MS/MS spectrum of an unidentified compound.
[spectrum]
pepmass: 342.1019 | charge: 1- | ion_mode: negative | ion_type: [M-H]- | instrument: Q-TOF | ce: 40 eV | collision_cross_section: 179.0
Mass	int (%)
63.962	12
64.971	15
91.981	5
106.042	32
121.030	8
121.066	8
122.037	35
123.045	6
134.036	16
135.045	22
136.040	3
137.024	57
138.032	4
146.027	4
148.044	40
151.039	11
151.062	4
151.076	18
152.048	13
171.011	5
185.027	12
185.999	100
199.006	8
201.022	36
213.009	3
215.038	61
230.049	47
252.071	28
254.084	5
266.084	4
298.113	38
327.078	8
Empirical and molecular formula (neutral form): C15H21NO6S. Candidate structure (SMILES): COc1cc(S(=O)(=O)N2CCC(C(=O)O)CC2)c(OC)cc1C.
